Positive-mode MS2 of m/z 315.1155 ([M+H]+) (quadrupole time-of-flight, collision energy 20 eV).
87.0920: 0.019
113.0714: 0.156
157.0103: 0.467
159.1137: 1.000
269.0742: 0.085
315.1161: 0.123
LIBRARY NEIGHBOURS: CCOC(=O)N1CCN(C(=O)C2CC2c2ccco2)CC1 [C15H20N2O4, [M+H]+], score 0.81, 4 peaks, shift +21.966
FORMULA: C14H16F2N2O4
RDBE: 7
SMILES: Fc1cc(O)c(C(=O)N2CCN(C(=O)OCC)CC2)c(F)c1
